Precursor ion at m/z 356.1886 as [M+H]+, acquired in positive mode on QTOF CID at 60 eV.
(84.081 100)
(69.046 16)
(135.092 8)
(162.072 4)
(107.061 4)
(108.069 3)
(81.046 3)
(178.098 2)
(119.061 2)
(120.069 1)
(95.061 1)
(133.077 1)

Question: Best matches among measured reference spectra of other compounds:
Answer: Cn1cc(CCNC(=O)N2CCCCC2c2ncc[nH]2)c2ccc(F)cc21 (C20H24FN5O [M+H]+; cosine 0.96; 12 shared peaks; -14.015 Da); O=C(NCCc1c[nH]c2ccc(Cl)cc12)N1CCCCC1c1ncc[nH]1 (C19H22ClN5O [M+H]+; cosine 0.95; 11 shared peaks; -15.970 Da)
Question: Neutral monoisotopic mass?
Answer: 355.1808
Question: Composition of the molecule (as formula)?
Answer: C19H22FN5O
Question: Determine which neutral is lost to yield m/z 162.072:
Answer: C9H14N4O
Question: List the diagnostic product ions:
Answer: 84.081 = tetrahydropyridinium (piperidine type)
Question: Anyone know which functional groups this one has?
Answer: urea; benzene ring; indole; piperidine; imidazole; aryl fluoride
Question: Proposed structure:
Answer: O=C(NCCc1c[nH]c2cc(F)ccc12)N1CCCCC1c1ncc[nH]1
